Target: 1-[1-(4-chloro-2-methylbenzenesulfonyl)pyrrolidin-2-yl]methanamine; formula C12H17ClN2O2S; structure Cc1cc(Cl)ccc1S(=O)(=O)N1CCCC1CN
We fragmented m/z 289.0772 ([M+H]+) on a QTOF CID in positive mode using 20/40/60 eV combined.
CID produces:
strong (>30%): 125.016 188.978 218.004 272.051 289.078
medium (5-30%): 84.081 89.039 99.000
weak (<5%): 82.066 153.023
